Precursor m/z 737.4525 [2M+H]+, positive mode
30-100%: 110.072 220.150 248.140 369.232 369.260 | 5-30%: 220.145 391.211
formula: C21H28N4O2
fragments: 248.140 C13H18N3O2+, 220.145 C12H18N3O+, 110.072 C5H8N3+
diagnostic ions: 110.072 = histidine immonium
smiles: Cc1ccc(CNC(=O)C(Cc2c[nH]cn2)NC(=O)C2CCCCC2)cc1
name: 2-(cyclohexylformamido)-3-(1H-imidazol-4-yl)-N-[(4-methylphenyl)methyl]propanamide
instrument: Bruker timsTOF Pro 2
collision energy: 40 eV
ccs: 278.2
